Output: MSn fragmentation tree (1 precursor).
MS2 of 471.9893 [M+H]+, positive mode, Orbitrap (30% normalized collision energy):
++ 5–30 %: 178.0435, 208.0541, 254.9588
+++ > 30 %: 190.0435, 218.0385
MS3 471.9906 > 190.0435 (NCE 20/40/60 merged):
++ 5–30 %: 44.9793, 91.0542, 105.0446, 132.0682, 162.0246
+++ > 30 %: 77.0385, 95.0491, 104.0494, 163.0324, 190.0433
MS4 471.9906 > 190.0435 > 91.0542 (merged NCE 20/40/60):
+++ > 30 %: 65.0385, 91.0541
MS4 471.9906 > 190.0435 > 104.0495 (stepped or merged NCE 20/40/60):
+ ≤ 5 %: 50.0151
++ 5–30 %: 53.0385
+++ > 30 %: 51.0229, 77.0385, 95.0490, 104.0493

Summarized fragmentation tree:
C19H15BrN5OS2+ -(C10H7BrN2OS)-> C9H8N3S+
{"formula": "C19H14BrN5OS2", "name": "N-[4-(4-bromophenyl)-1,3-thiazol-2-yl]-2-[(1-phenyl-1H-1,2,4-triazol-3-yl)sulfanyl]acetamide", "smiles": "O=C(CSc1ncn(-c2ccccc2)n1)Nc1nc(-c2ccc(Br)cc2)cs1"}
